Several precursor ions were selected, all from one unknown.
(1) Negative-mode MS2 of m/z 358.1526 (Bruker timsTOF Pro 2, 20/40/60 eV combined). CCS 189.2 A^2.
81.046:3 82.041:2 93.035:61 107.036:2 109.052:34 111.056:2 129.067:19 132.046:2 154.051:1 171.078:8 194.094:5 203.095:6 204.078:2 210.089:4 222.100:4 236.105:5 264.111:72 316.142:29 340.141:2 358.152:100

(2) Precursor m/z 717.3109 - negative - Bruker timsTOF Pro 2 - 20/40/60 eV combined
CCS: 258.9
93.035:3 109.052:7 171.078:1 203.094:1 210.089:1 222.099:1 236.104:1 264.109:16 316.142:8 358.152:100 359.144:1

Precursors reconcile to 359.1599 from 358.1526 as [M-H]-; 359.1591 from 717.3109 as [2M-H]-.
Formula	C17H21N5O4
Fragments	from the [M-H]- precursor, 316.142 C15H18N5O3-, 264.111 C11H14N5O3-, 129.067 C5H9N2O2-, 109.052 C4H5N4-, 93.035 C6H5O-
Smiles	CC(=O)N1CC(O)CC1C(=O)NCc1nc(COc2ccccc2)n[nH]1
